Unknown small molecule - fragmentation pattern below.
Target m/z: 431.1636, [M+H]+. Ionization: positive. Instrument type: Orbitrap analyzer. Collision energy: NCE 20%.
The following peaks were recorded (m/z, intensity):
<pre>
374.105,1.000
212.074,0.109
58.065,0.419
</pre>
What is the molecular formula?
C22H26N2O5S
Predicted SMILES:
COC(=O)c1c(NC(=O)Cc2ccc3c(c2)OCO3)sc2c1CC(C)(C)NC2(C)C
